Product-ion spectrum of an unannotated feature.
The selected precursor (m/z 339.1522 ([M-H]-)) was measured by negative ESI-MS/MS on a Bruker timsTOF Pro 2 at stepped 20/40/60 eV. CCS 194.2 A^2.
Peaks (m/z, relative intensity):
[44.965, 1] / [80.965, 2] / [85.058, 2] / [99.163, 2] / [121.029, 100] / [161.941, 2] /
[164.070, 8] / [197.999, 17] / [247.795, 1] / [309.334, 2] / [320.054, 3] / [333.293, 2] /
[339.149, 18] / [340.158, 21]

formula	C17H22F2N2O3
smiles	O=C(NCC1CCCCC1(F)F)N1CCOc2cc(O)ccc2C1
name	N-[(2,2-difluorocyclohexyl)methyl]-8-hydroxy-2,3,4,5-tetrahydro-1,4-benzoxazepine-4-carboxamide
